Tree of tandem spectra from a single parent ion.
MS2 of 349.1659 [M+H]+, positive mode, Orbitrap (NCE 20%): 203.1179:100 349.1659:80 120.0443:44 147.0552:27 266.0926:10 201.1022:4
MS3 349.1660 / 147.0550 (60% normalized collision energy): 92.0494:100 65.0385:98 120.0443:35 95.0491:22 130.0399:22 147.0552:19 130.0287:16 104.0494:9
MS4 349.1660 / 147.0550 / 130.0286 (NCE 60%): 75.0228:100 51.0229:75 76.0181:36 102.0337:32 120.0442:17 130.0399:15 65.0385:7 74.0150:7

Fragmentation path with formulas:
C20H21N4O2+, minus C12H14N2O gives C8H7N2O+, minus H3N gives C8H4NO+
Q: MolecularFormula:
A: C20H20N4O2
Q: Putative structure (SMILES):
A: c1ccc2ncn(C3CCN(C(=O)c4cnccc4C)CC3)c(=O)c2c1
